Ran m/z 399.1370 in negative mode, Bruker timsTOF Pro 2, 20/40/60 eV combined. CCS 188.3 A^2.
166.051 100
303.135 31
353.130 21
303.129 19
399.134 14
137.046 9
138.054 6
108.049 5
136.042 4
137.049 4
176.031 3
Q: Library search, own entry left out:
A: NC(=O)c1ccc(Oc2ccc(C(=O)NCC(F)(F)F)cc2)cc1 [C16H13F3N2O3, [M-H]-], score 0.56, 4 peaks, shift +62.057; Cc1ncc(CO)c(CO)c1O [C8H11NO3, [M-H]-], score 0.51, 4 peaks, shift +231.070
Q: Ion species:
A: [M+HCOO]-
Q: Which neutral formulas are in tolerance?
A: C17H20F2N2O4 (-0.9 ppm), C11H21F2N6O3P (+2.0 ppm), C12H20F6N2O3 (+2.8 ppm), C13H16F2N8O2 (+6.7 ppm), C15H28ClO5P (+7.1 ppm); 78 CHNOPSFCl formulas within 10 ppm
Q: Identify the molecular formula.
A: C17H20F2N2O4
Q: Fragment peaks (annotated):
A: 353.130 C17H19F2N2O4-, 303.135 C16H19N2O4-, 166.051 C8H8NO3-
Q: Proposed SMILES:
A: O=C(NCc1cc2c(cc1OC(F)F)OCO2)NCC1(C2CC2)CC1
Q: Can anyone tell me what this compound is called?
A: 3-({[1,1'-bi(cyclopropane)]-1-yl}methyl)-1-{[6-(difluoromethoxy)-1,3-dioxaindan-5-yl]methyl}urea
